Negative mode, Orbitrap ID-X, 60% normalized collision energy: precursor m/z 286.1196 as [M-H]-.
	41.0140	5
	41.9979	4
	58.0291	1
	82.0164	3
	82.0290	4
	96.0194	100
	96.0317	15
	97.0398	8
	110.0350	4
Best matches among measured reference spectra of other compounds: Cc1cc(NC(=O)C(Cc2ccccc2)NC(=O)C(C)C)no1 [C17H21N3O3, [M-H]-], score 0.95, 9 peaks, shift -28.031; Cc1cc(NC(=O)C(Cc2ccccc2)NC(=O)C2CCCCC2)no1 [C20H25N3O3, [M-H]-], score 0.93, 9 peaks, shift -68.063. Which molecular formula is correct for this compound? C15H17N3O3. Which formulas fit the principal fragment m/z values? 41.9979 CNO-. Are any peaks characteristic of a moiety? 41.9979 = cyanate. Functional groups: amide, benzene ring. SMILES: CC(=O)NC(Cc1ccccc1)C(=O)Nc1cc(C)on1.
